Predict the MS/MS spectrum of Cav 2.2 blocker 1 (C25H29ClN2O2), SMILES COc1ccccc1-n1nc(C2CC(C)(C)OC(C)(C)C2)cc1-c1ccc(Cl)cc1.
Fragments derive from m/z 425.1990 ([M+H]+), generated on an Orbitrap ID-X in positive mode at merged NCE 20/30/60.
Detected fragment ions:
{'91.0538','53'; '94.0649','123'; '95.0727','116'; '107.0730','64'; '125.0149','60'; '191.0730','72'; '193.0888','128'; '214.0424','61'; '215.1186','101'; '228.0579','66'; '229.0286','60'; '244.0526','339'; '257.0605','104'; '259.0638','54'; '311.0952','65'; '321.0790','66'; '335.0959','163'; '351.1262','999'; '407.1898','350'; '425.2006','235'}
